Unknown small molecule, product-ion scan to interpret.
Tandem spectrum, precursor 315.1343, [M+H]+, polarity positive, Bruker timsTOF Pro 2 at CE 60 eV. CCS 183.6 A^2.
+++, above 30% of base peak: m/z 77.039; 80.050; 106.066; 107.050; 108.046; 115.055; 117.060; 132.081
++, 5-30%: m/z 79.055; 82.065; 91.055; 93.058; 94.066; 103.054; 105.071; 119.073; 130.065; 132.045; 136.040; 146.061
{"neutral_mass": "314.1267", "precursor_ion": "C17H19N2O4+", "fragments": "115.055 C9H7+; 106.066 C7H8N+; 77.039 C6H5+", "diagnostic_ions": "91.055 = benzyl/tropylium; 77.039 = phenyl", "formula": "C17H18N2O4", "rdbe": "10", "groups": "carboxylic acid; amide; benzene ring", "smiles": "c1(C(=O)Nc2ccc(CC(C)C(=O)O)cc2)cc(C2CC2)no1"}
